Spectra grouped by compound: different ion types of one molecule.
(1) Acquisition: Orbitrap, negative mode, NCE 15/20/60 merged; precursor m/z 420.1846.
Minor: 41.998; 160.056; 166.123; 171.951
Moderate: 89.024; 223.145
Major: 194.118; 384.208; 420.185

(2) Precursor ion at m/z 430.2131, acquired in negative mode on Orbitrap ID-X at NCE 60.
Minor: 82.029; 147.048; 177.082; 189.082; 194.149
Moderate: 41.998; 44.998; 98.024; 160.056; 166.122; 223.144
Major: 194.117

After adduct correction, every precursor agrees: 385.2152 from 420.1846 as [M+Cl]-; 385.2149 from 430.2131 as [M+HCOO]-.
Top-ranked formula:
C22H28FN3O2
Determine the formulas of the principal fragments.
from the [M+Cl]- precursor, 384.208 C22H27FN3O2-; 223.145 C12H19N2O2-; 194.118 C11H16NO2-; 160.056 C10H7FN-; 41.998 CNO-
What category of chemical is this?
Indoles and derivatives / Indoles
Tentative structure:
C1CCCC(NC(=O)C2CC(=O)N(CCc3c[nH]c4ccc(F)cc34)C2)CC1
